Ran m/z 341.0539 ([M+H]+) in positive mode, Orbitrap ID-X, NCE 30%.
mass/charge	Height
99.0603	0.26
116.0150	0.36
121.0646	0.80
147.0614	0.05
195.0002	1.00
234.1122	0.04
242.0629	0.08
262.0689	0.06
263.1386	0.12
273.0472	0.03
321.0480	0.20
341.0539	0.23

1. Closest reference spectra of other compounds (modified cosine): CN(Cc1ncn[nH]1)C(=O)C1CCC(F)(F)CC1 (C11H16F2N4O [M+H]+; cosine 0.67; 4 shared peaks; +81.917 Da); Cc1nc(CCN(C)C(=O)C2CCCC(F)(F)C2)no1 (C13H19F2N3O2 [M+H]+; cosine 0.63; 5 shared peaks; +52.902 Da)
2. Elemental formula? C10H14F2N4O3S2
3. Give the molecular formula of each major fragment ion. 321.0480 C10H14FN4O3S2+, 242.0629 C9H11FN4OS+, 99.0603 C6H8F+
4. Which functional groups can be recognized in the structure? amide; sulfonamide
5. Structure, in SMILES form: CS(=O)(=O)Nc1nnc(NC(=O)C2CCCC(F)(F)C2)s1
